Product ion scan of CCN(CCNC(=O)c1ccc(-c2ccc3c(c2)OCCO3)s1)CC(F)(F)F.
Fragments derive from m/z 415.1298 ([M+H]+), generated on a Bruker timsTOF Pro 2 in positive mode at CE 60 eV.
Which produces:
strong (>30%): 173.0603 245.0270 [C13H9O3S+]
medium (5-30%): 189.0012 217.0321 [C12H9O2S+] 232.0435 288.0701 [C15H14NO3S+]
Ion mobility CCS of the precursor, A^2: 197.7
